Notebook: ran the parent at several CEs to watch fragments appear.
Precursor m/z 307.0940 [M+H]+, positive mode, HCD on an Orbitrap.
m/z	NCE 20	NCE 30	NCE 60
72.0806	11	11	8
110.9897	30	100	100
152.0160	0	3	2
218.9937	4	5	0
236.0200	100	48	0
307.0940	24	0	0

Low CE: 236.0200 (C11H10NOS2+) most intense. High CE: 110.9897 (C5H3OS+) most intense.
Q: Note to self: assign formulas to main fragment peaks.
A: 236.0200 C11H10NOS2+; 110.9897 C5H3OS+; 72.0806 C4H10N+
Q: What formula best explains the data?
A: C15H18N2OS2
Q: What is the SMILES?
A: O=C(NCC(c1ccsc1)N1CCCC1)c1cccs1
